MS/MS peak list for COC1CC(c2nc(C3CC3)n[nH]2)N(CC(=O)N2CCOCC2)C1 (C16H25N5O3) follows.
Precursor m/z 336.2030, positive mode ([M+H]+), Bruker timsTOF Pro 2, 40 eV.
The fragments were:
80.051 / 151
86.061 / 228
136.088 / 296
160.088 / 271
189.114 / 341
195.114 / 305
221.141 / 999
227.141 / 171
CCS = 183.9
